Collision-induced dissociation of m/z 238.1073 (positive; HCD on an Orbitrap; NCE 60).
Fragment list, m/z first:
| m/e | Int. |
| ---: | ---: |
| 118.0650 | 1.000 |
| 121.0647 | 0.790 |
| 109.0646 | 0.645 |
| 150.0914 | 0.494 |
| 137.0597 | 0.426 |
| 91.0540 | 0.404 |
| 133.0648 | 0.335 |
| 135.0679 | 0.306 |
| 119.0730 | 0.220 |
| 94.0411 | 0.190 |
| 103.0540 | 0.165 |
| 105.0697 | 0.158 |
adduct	[M+H]+
formula	C12H15NO4
class	Carboxylic acids and derivatives / Amino acids, peptides, and analogues
groups	carboxylic acid, amide, methoxy, benzene ring
smiles	COc1ccc(CC(NC(C)=O)C(=O)O)cc1
name	2-acetamido-3-(4-methoxyphenyl)propanoic Acid
